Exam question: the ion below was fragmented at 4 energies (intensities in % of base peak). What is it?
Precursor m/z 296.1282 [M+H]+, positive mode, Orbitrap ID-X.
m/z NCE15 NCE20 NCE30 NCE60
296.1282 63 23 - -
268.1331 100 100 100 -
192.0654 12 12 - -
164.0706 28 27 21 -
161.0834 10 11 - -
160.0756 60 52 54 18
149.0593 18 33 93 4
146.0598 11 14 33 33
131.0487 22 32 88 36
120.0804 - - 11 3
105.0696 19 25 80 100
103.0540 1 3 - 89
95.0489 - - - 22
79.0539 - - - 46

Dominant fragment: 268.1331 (C17H18NO2+) at low energy, 105.0696 (C8H9+) at high energy.
{"fragments": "268.1331 C17H18NO2+, 192.0654 C10H10NO3+, 164.0706 C9H10NO2+, 161.0834 C10H11NO+, 160.0756 C10H10NO+, 149.0593 C9H9O2+, 146.0598 C9H8NO+, 131.0487 C9H7O+", "formula": "C18H17NO3", "smiles": "c1cccc2c1CC2C(=O)NCCc1ccc(C(=O)O)cc1"}
